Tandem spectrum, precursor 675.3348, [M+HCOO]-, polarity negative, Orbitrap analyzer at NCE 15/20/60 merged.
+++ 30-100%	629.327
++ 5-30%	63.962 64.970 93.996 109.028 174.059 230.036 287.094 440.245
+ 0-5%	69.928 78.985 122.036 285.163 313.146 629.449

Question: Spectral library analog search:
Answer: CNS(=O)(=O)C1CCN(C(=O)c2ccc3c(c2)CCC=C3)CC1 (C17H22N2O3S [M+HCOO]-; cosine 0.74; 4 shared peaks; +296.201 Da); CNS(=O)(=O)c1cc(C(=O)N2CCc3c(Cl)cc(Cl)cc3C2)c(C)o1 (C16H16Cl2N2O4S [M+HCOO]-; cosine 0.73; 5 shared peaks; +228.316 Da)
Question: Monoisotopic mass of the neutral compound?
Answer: 630.3364
Question: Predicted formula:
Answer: C32H47FN6O4S
Question: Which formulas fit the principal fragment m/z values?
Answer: 629.327 C32H46FN6O4S-; 285.163 C14H25N2O2S-; 174.059 C7H12NO2S-; 122.036 C5H4N3O-; 93.996 CH4NO2S-; 78.985 CH3O2S-; 64.970 HO2S-; 63.962 O2S-
Question: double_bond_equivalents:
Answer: 12
Question: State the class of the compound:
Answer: Organic oxygen compounds > Organooxygen compounds > Ethers
Question: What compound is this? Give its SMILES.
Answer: CC(C)N(C(=O)c1cc(F)ccc1Oc1cncnc1N1CC2(CCN(CC3CCC(NS(C)(=O)=O)CC3)CC2)C1)C(C)C
